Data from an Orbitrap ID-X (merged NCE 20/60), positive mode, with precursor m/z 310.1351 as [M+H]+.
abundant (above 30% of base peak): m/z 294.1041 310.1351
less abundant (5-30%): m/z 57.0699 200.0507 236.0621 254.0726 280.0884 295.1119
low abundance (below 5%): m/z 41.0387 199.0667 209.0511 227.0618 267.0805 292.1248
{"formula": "C18H16FN3O", "class": "Isoquinolones and derivatives", "smiles": "CC(C)(C)c1nc2c3cc[nH]c(=O)c3c3cc(F)ccc3c2[nH]1", "name": "Pyridone 6"}
